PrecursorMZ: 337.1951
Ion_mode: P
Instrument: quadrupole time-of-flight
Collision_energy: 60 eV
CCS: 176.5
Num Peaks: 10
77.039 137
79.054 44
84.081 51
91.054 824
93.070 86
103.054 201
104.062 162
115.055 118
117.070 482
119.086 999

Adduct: [M+H]+
Formula: C18H28N2O2S
Smiles: N1(C(C)c2ccccc2C)CCC(N2CCS(=O)(=O)CC2)CC1
